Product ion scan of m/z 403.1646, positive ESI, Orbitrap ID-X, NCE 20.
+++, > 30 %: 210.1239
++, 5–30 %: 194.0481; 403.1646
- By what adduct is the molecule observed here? [M+H]+
- Elemental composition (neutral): C19H23ClN6O2
- Suggested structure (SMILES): Cn1c(CN2CCC(C3(C)NC(=O)NC3=O)CC2)nnc1-c1ccc(Cl)cc1
